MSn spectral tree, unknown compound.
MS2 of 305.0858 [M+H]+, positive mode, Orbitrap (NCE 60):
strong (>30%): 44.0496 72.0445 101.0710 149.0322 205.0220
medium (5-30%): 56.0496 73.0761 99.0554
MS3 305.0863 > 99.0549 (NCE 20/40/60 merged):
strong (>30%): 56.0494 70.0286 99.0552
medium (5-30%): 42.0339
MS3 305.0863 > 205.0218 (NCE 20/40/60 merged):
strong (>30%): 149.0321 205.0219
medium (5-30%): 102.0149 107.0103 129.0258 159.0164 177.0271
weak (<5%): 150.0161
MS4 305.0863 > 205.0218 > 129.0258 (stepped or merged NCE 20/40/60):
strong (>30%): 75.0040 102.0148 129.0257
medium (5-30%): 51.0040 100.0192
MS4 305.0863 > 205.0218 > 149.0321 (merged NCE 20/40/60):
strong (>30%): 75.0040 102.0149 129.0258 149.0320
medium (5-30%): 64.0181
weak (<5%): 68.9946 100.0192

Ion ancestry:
C11H12F3N4O3+ -(C7H5F3N2O2)-> C4H7N2O+
C11H12F3N4O3+ -(C4H8N2O)-> C7H4F3N2O2+ -(C2HFO2)-> C5H3F2N2+
C11H12F3N4O3+ -(C4H8N2O)-> C7H4F3N2O2+ -(C2O2)-> C5H4F3N2+
1. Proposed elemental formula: C11H11F3N4O3
2. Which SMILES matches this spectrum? O=C1CN(C(=O)Nc2cc(C(F)(F)F)c[nH]c2=O)CCN1
